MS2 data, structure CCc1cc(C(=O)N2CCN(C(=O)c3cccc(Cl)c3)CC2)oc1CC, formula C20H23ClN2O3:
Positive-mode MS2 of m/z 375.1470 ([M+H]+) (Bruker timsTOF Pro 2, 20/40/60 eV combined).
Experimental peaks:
30-100%: 151.0763. 5-30%: 95.0861	111.0001	138.9954	251.0586	375.1476.
